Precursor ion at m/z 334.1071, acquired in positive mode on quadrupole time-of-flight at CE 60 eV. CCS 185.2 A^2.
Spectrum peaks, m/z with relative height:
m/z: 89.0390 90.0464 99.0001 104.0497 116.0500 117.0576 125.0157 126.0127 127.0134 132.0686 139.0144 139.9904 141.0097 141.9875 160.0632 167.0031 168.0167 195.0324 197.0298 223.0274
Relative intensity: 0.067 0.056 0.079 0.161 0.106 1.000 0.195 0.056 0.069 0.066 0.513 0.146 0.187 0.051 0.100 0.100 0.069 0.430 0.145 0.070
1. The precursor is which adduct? [M+H]+
2. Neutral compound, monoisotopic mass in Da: 333.0993
3. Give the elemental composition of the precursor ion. C15H17ClN5O2+
4. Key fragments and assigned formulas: 195.0324 C9H8ClN2O+, 125.0157 C7H6Cl+, 117.0576 C8H7N+, 116.0500 C8H6N+, 104.0497 C7H6N+
5. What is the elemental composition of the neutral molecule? C15H16ClN5O2
6. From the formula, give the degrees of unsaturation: 10
7. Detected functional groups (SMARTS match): amide; urea; benzene ring; pyrazole; aryl chloride
8. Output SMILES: CCn1cc(NC(=O)c2cc(N3CCNC3=O)ccc2Cl)cn1
9. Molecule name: 2-chloro-N-(1-ethyl-1H-pyrazol-4-yl)-5-(2-oxoimidazolidin-1-yl)benzamide
